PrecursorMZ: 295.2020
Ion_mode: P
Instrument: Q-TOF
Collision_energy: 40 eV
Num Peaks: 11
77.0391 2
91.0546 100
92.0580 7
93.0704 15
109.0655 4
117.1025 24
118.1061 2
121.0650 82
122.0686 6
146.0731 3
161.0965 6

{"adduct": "[M+H]+", "neutral_mass": "294.1943", "formula": "C16H26N2O3", "fragments": "161.0965 C11H13O+, 121.0650 C8H9O+, 117.1025 C5H13N2O+, 93.0704 C7H9+, 91.0546 C7H7+", "smiles": "C(=O)(CNC(C)(CO)Cc1ccccc1OC)NC(C)C"}
